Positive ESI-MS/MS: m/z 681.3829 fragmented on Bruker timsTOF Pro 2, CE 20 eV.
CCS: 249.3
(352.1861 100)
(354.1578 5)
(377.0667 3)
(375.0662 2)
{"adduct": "[2M+Na]+", "formula": "C16H23N7O"}
